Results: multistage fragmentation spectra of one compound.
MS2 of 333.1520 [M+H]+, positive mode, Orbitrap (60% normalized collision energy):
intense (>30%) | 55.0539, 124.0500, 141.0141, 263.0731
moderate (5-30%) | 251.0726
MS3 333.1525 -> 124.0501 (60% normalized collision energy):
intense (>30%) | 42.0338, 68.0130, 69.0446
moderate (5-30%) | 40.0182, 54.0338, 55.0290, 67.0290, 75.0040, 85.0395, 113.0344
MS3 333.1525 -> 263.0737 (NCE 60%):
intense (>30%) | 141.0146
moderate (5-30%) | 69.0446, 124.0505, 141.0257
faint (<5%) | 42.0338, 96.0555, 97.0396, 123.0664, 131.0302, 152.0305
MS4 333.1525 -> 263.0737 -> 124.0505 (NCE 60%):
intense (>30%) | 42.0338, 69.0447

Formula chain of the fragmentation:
C17H19F2N4O+ -(C12H13F2N)-> C5H6N3O+
C17H19F2N4O+ -(C5H10)-> C12H9F2N4O+ -(C7H3F2N)-> C5H6N3O+
{"formula": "C17H18F2N4O", "name": "N-[2-(AZEPAN-1-YL)PYRIMIDIN-5-YL]-2,5-DIFLUOROBENZAMIDE", "smiles": "O=C(Nc1cnc(N2CCCCCC2)nc1)c1cc(F)ccc1F"}
